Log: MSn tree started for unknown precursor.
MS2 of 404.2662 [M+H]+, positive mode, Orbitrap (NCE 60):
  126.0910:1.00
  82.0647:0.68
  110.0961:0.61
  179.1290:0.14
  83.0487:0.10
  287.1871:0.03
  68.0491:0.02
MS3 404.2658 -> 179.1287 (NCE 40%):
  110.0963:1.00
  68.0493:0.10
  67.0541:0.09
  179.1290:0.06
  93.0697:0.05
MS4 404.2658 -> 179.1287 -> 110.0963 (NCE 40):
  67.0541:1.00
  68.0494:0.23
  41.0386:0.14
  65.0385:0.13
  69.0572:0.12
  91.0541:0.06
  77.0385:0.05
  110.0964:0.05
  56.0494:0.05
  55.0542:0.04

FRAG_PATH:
C21H34N5O3+ -(C12H19NO3)-> C9H15N4+ -(C2H3N3)-> C7H12N+
Best-fit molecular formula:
C21H33N5O3
Deduced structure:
CC(C)(C)OC(=O)N1CCC(CC(=O)N2C3CCC2CC(n2cncn2)C3)CC1
